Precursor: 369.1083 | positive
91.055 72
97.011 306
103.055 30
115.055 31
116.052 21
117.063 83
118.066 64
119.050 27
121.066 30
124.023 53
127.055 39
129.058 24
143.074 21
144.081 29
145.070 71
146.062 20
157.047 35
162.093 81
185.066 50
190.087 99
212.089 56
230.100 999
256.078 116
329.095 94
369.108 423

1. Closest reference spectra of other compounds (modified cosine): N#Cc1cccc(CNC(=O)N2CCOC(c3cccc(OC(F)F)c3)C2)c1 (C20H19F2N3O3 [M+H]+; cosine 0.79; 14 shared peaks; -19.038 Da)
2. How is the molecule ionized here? [M+H]+
3. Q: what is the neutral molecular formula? C17H18F2N2O3S
4. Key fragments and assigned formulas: 329.095 C17H17N2O3S+; 256.078 C12H12F2NO3+; 212.089 C11H12F2NO+
5. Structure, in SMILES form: O=C(NCc1ccsc1)N1CCOC(c2cccc(OC(F)F)c2)C1
6. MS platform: Bruker timsTOF Pro 2
7. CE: stepped 20/40/60 eV
8. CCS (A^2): 180.0
